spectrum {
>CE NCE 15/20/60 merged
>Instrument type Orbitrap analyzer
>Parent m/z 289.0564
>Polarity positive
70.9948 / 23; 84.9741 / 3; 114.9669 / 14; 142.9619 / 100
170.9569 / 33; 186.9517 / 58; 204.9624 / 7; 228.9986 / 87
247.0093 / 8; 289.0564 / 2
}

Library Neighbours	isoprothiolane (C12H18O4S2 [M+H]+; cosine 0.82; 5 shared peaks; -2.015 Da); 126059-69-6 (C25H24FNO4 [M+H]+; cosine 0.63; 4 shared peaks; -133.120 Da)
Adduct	[M+H]+
Formula	C12H16O4S2
Precursor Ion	C12H17O4S2+
Neutral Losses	C3H6 (propene) to 247.0093
Class	Dicarboxylic acids and derivatives
Groups	ester, thioether
Smiles	CC(C)OC(=O)C(C(=O)OC(C)C)=C1SC=CS1
Name	malotilate
